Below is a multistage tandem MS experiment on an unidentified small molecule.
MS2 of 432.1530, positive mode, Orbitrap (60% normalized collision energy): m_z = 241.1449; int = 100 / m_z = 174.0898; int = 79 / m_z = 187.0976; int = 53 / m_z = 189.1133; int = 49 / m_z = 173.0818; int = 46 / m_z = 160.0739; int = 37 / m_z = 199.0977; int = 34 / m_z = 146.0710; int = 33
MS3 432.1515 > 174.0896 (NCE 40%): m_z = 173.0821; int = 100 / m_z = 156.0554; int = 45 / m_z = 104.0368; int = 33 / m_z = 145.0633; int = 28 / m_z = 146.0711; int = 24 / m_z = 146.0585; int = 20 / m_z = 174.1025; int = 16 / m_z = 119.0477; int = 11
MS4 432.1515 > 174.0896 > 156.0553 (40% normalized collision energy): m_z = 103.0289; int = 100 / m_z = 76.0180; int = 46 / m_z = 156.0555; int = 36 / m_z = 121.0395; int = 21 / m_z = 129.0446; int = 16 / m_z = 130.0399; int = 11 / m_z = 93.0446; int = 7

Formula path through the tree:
C20H26N5O2S2+ -(C11H16NO2S2)-> C9H10N4+ -(H4N)-> C9H6N3+
adduct: [M+H]+
formula: C20H25N5O2S2
name: (Chimeric precursor selection)
smiles: O=S(=O)(c1cccs1)N1CCCC2(C1)Nc1cccnc1N=C2NC1CCCC1
